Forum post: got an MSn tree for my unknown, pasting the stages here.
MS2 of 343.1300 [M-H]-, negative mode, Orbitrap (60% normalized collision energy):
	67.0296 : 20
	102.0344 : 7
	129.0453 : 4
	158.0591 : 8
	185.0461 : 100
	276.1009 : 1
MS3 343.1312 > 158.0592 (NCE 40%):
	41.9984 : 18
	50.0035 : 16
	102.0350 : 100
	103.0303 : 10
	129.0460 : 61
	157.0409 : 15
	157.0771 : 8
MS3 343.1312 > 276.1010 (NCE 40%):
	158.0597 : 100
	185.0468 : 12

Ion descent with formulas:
C19H15N6O- -(C11H9N2O)-> C8H6N4-
C19H15N6O- -(C3H3N2)-> C16H12N4O-
Question: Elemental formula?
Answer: C19H16N6O
Question: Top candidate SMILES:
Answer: O=C(Nc1cc(-c2ccncc2)[nH]n1)c1ccc(Cn2cccn2)cc1
